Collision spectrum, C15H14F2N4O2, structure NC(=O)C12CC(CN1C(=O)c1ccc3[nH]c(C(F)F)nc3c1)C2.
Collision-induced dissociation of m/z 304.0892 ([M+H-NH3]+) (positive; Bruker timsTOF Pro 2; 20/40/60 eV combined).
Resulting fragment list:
mz,intensity,formula
90.0340,3,C6H4N+
116.0375,4,
117.0450,15,C7H5N2+
140.0309,4,
147.0360,5,
167.0422,29,C8H5F2N2+
175.0312,7,
195.0378,100,C9H5F2N2O+
208.0813,8,
235.0689,3,C12H9F2N2O+
276.0948,10,C14H12F2N3O+
304.0899,59,C15H12F2N3O2+
Collision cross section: 167.3
